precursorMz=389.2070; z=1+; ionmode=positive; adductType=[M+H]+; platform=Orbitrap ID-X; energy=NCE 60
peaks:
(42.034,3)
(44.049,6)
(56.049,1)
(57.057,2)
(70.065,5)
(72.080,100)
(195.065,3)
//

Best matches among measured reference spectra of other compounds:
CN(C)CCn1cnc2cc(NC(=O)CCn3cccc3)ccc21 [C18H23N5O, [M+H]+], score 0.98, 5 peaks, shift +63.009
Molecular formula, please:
C21H28N2O5
Assign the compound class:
Benzenoids > Benzene and substituted derivatives > Benzoic acids and derivatives
Present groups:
amide, methoxy, tertiary amine, benzene ring
Identify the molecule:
trimethobenzamide
Structure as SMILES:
COc1cc(C(=O)NCc2ccc(OCCN(C)C)cc2)cc(OC)c1OC
